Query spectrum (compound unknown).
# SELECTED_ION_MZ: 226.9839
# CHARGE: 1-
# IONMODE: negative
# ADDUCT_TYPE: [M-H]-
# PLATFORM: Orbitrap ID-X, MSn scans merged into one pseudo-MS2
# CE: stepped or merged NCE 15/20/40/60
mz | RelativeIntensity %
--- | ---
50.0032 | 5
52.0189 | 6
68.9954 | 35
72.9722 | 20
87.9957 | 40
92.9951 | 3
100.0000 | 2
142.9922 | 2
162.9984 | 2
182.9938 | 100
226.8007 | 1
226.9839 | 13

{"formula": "C6H4ClF3N2O2", "groups": "carboxylic acid; pyrazole; trifluoromethyl; aryl chloride", "name": "4-chloro-1-methyl-5-(trifluoromethyl)-1H-pyrazole-3-carboxylic acid", "smiles": "Cn1nc(C(=O)O)c(Cl)c1C(F)(F)F"}
